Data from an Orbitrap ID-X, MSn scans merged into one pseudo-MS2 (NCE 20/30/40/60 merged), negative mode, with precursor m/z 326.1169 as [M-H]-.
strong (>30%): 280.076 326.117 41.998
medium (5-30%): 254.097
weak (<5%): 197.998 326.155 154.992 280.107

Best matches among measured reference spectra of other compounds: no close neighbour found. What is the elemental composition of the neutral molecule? C14H21N3O4S. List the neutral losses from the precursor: C2H6O (ethanol) to 280.076. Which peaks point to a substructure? 41.998 = cyanate. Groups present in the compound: sulfonamide, carbamate, pyridine. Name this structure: ethyl [4-(cyclohexylamino)-3-pyridinyl]sulfonylcarbamate. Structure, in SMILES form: CCOC(=O)NS(=O)(=O)c1cnccc1NC1CCCCC1.
